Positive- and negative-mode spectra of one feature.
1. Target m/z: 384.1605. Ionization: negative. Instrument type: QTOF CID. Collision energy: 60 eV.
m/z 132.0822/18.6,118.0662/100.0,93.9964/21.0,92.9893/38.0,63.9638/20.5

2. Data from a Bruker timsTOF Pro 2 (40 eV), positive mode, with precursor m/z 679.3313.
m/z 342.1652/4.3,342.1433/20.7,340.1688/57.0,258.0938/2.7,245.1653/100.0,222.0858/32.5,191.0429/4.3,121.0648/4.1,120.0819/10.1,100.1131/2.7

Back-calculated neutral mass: 339.1623 from 384.1605 as [M+HCOO]-, 339.1620 from 679.3313 as [2M+H]+.
FORMULA	C16H25N3O3S
FRAGMENTS	from the [2M+H]+ precursor, 340.1688 C16H26N3O3S+; 245.1653 C15H21N2O+; 120.0819 C8H10N+
SMILES	CNS(=O)(=O)Cc1ccc(CNC(=O)NC2CCCCC2)cc1
